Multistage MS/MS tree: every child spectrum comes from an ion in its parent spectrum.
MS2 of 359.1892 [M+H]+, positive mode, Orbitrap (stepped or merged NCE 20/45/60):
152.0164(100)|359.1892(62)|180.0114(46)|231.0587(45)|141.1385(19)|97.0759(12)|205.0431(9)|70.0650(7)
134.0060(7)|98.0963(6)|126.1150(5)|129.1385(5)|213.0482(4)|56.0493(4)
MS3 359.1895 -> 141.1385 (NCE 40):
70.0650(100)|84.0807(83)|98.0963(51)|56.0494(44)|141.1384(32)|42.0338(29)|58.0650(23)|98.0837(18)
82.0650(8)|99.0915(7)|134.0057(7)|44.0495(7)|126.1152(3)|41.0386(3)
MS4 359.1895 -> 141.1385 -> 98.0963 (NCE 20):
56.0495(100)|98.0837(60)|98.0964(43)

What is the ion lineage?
C19H27N4OS+ -(C11H10N2OS)-> C8H17N2+ -(C2H5N)-> C6H12N+
Molecular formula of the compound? C19H26N4OS. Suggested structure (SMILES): CC(C)N1CCN(C2CCN(C(=O)c3nccc4ccsc34)C2)CC1.
